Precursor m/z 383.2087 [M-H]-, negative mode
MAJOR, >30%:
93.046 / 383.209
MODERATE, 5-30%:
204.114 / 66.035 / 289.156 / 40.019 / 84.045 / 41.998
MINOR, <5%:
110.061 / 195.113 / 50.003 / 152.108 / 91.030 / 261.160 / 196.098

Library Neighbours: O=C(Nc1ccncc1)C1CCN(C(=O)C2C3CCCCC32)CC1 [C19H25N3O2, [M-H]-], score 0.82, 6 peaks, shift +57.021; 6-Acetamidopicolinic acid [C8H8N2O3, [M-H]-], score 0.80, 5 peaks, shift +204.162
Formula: C21H28N4O3
Precursor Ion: C21H27N4O3-
Diagnostic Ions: 41.998 = cyanate
Smiles: O=C(Nc1ccccn1)C1CCN(C(=O)C2CCN(C(=O)C3CC3)CC2)CC1
Instrument: Orbitrap ID-X, MSn scans merged into one pseudo-MS2
Collision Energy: NCE 20/40/45/60 merged
